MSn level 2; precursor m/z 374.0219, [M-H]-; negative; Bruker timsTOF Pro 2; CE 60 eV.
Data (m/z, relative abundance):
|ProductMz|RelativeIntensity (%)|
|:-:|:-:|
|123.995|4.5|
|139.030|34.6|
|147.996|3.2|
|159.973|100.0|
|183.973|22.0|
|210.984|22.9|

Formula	C16H11Cl2N5O2
Smiles	NC(=O)c1cccc(NC(=O)c2ccn(-c3ccc(Cl)c(Cl)c3)n2)n1
